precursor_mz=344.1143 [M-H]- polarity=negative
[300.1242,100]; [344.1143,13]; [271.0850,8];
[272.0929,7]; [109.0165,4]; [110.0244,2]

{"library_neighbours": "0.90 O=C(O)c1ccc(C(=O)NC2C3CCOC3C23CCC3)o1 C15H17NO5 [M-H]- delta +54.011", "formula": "C18H19NO6", "precursor_ion": "C18H18NO6-", "fragments": "300.1242 C17H18NO4-; 272.0929 C15H14NO4-; 271.0850 C15H13NO4-; 109.0165 C5H3NO2-", "neutral_losses": "CO2 (carbon dioxide) to 300.1242", "smiles": "CCOc1cc2c(cc1CNC(=O)c1ccc(C(=O)O)o1)OC(C)C2", "instrument": "Orbitrap ID-X", "collision_energy": "NCE 15"}
